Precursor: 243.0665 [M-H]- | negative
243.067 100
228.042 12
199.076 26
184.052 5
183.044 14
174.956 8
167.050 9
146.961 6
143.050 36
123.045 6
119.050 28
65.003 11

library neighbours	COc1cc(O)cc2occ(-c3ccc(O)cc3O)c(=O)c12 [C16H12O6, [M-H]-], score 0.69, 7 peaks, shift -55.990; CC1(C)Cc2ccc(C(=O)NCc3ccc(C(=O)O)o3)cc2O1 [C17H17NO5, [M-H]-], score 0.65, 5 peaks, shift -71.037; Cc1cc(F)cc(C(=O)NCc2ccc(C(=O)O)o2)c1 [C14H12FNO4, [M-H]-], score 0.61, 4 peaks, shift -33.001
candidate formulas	C14H12O4 (+0.9 ppm), C7H9F5N4 (-3.9 ppm), C9H13ClN4O2 (+4.4 ppm); 12 CHNOPSFCl formulas within 5 ppm
formula	C14H12O4
fragments	199.076 C13H11O2-, 183.044 C12H7O2-, 119.050 C8H7O-
class	Phenylpropanoids and polyketides > Kavalactones
np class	Shikimates and Phenylpropanoids; Styrylpyrones; Kavalactones and derivatives
smiles	COc1cc(C=Cc2ccc(O)cc2)oc(=O)c1
name	6-[2-(4-Hydroxyphenyl)ethenyl]-4-methoxypyran-2-one
instrument	Orbitrap ID-X
collision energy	merged NCE 20/30/60
